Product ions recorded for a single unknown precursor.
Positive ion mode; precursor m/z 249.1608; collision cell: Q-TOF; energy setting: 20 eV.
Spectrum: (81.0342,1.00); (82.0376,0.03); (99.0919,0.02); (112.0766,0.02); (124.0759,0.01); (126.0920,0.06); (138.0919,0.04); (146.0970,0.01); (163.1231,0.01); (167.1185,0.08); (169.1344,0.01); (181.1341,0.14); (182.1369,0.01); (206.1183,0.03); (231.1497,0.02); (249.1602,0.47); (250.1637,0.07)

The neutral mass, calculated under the [M+H]+ assumption, is 249.1608 - 1.0073 = 248.1535 Da.
10 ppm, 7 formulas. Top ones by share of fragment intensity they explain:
C11H21FN2O3 -0.4 ppm, 5%
C7H20N8S +1.5 ppm, 1%
C14H20N2O2 +4.2 ppm, 90%
C9H21ClN6 +7.7 ppm, 1%
C11H24N2O2S -9.4 ppm, 5%
On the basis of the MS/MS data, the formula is C14H20N2O2 (+4.2 ppm; 6 rings and double bonds).
Top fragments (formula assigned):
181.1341 C10H17N2O+, loss of C4H4O
167.1185 C9H15N2O+, loss of C5H6O
138.0919 C8H12NO+, loss of C6H9NO
126.0920 C7H12NO+, loss of C7H9NO
81.0342 C5H5O+, loss of C9H16N2O
Annotated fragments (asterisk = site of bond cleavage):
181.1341 *CN1CCCN(C(=O)C2CC2)CC1
167.1185 *N1CCCN(C(=O)C2CC2)CC1
81.0342 *Cc1ccco1
What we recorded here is 1-cyclopropanecarbonyl-4-[(furan-2-yl)methyl]-1,4-diazepane, with formula C14H20N2O2 and SMILES O=C(C1CC1)N1CCCN(Cc2ccco2)CC1.
